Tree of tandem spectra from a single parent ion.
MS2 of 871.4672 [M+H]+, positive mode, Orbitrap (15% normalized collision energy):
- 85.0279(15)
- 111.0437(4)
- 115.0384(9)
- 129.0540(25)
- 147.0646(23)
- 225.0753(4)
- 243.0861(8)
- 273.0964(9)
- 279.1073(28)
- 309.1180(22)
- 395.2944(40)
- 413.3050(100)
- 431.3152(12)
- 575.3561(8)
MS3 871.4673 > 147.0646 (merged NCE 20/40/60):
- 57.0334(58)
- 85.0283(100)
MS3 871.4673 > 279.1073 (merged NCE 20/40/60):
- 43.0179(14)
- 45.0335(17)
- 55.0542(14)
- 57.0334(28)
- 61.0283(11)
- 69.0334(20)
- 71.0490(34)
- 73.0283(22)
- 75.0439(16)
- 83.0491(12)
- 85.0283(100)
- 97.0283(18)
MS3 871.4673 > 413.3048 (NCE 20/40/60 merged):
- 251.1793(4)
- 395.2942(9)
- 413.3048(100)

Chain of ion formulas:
C44H71O17+ -(C38H60O13)-> C6H11O4+
C44H71O17+ -(C17H30O14)-> C27H41O3+
Molecular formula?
C44H70O17
SMILES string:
CC1CCC2(OC1)OC1CC3C4CC=C5CC(OC6OC(CO)C(OC7OC(CO)C(O)C7O)C(O)C6OC6OC(C)C(O)C(O)C6O)CCC5(C)C4CCC3(C)C1(O)C2C
Which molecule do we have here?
PolyphyllinH
Top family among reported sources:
Melanthiaceae
